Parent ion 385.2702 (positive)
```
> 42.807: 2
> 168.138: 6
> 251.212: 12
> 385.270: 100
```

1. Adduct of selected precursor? [M+H]+
2. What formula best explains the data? C21H32N6O
3. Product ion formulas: 251.212 C15H27N2O+; 168.138 C10H18NO+
4. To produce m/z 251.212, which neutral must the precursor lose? C6H6N4
5. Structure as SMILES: C(=O)(NCC(Nc1ncnn2cccc12)C1CC1)C1CCCN(CC(C)C)C1
6. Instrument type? Orbitrap ID-X
7. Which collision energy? NCE 20%
